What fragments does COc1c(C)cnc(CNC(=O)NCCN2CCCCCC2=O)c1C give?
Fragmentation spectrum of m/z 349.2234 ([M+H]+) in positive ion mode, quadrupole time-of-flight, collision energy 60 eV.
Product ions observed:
77.039  0.29 / 79.054  0.04 / 91.055  0.16 / 93.071  0.44 / 120.082  1.00 / 140.108  0.19 / 150.092  0.51 / 193.098  0.05
Ion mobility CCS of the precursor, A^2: 185.5
